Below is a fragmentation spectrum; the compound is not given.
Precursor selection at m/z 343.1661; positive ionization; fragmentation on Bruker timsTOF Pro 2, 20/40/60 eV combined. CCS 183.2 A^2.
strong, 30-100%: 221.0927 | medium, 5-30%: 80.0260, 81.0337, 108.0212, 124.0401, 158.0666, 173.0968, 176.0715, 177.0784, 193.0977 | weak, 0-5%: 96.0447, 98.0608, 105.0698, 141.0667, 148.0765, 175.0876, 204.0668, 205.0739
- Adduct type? [M+H]+
- Elemental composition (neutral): C19H22N2O4
- Elucidated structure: Cc1ccc(OCc2ccc(C(=O)N3CCC(C(N)=O)C3)o2)c(C)c1
